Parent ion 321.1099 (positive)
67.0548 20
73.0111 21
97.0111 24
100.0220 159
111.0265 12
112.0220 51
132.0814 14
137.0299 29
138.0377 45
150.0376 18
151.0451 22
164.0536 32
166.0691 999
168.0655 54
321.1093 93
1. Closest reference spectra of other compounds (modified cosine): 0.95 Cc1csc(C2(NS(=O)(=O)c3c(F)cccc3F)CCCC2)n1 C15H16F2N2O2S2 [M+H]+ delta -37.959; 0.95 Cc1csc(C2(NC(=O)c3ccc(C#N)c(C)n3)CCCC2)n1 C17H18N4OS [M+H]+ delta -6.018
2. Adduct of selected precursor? [M+H]+
3. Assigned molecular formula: C16H20N2OS2
4. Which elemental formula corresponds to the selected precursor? C16H21N2OS2+
5. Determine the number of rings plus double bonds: 8
6. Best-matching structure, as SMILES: Cc1csc(C2(NC(=O)CCc3ccsc3)CCCC2)n1
7. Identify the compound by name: N-[1-(4-methyl-1,3-thiazol-2-yl)cyclopentyl]-3-(thiophen-3-yl)propanamide
8. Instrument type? Bruker timsTOF Pro 2
9. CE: stepped 20/40/60 eV
10. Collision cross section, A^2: 168.8
